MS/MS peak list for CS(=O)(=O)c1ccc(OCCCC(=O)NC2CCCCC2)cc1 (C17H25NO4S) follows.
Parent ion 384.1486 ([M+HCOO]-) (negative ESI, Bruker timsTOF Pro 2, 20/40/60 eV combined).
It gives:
strong (>30%): 171.012 [C7H7O3S-]
medium (5-30%): 92.027 [C6H4O-] 108.021 [C6H4O2-] 155.989
Collision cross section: 196.2
